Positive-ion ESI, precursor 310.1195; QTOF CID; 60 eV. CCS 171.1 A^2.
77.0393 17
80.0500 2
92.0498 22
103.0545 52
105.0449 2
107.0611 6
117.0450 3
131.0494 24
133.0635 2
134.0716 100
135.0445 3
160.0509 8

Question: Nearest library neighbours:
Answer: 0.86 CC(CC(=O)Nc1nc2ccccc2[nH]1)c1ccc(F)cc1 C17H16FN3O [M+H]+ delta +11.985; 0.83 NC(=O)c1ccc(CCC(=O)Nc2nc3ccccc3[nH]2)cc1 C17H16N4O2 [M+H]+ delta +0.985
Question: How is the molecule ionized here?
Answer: [M+H]+
Question: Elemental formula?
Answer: C17H15N3O3
Question: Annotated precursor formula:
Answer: C17H16N3O3+
Question: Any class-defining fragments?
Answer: 77.0393 = phenyl
Question: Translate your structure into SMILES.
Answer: O=C(CCc1ccccc1C(=O)O)Nc1nc2ccccc2[nH]1
